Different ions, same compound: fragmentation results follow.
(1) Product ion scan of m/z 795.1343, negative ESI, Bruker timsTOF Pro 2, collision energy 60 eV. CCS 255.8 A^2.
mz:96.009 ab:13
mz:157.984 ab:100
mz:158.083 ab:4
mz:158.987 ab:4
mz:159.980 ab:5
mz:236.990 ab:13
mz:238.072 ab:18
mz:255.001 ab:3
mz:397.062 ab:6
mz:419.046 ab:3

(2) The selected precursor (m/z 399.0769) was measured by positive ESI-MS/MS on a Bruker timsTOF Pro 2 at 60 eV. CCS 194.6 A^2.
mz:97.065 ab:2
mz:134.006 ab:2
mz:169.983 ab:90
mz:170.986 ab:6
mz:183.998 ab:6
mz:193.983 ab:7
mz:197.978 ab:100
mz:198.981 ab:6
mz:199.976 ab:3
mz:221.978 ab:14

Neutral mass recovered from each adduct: 398.0708 from 795.1343 as [2M-H]-, 398.0696 from 399.0769 as [M+H]+.
Question: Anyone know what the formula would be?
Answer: C17H19ClN2O5S
Question: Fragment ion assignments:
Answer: from the [2M-H]- precursor, 238.072 C11H12NO5-; 158.083 C7H12NO3-; 157.984 C6H5ClNS-; 96.009 C4H2NO2-
Question: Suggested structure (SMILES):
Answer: O=C(CC1Sc2ccc(Cl)cc2NC1=O)NCC1(C(=O)O)CCOCC1
